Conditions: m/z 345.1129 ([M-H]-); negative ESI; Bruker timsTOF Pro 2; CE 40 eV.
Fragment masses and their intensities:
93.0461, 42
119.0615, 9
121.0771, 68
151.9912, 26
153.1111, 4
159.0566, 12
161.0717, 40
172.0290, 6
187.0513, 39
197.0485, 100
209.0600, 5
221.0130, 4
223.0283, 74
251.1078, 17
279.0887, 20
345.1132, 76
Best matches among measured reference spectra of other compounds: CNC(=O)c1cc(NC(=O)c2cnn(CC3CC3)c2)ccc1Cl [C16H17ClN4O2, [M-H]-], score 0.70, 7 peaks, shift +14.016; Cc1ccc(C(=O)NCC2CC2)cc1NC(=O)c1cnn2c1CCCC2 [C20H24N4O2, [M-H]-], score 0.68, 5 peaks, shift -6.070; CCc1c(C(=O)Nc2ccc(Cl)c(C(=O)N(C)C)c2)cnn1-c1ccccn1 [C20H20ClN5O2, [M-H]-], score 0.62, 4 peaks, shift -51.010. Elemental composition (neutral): C17H19ClN4O2. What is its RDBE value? 10. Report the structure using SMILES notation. CCc1nc(C)ncc1C(=O)Nc1ccc(C(=O)N(C)C)c(Cl)c1.
